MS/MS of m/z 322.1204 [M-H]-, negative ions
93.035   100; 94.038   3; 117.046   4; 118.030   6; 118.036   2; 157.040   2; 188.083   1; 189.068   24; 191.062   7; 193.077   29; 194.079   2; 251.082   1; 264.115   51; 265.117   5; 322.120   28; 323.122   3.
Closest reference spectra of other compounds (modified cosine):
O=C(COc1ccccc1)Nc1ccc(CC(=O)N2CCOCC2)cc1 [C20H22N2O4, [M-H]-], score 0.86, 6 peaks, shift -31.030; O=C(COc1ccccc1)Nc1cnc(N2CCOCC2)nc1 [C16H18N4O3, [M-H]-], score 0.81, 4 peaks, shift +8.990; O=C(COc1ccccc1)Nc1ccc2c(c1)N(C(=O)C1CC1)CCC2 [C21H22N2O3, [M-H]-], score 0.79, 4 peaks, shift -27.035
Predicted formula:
C18H17N3O3
Write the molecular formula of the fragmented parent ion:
C18H16N3O3-
Write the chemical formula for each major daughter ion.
264.115 C16H14N3O-; 118.030 C7H4NO-; 117.046 C7H5N2-; 93.035 C6H5O-
SMILES:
CCc1nnc(-c2cccc(NC(=O)COc3ccccc3)c2)o1
Instrument:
Bruker timsTOF Pro 2
Which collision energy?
20/40/60 eV combined
Collision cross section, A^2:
185.3
